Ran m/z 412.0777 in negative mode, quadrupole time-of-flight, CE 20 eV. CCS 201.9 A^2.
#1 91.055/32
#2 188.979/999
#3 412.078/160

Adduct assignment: [M-H]-. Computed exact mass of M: 413.0852. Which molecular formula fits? C22H20ClNO3S. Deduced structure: CS(=O)(=O)c1ccc(Cl)c(C(=O)NC(Cc2ccccc2)c2ccccc2)c1.
